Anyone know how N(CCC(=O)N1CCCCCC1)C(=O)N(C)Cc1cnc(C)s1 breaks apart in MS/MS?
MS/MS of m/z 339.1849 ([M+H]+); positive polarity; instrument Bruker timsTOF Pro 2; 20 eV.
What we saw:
**above 30% of base peak** 143.064 / 197.129
**5-30%** 112.022 / 240.081 / 282.164 / 339.186
**below 5%** 171.150 / 228.171
CCS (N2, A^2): 182.6
